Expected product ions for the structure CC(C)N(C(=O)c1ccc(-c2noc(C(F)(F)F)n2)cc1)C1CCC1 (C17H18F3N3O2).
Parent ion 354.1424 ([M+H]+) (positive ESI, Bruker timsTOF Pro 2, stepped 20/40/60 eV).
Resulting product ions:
354.144,1.00 C17H19F3N3O2+|241.023,0.94 C10H4F3N2O2+|312.096,0.21 C14H13F3N3O2+|300.096,0.16 C13H13F3N3O2+|258.050,0.15 C10H7F3N3O2+|144.033,0.07|240.039,0.06 C10H5F3N3O+|116.038,0.04.
CCS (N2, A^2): 184.4
